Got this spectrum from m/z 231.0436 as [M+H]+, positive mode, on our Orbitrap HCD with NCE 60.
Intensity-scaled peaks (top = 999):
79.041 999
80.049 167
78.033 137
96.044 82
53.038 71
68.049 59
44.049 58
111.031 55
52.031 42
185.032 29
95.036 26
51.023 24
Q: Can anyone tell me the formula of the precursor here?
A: C8H11N2O4S+
Q: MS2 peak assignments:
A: 80.049 C5H6N+, 79.041 C5H5N+, 78.033 C5H4N+
Q: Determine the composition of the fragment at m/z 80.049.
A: C5H6N+
Q: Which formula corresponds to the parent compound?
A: C8H10N2O4S
Q: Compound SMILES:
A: CN(CC(=O)O)S(=O)(=O)c1cccnc1
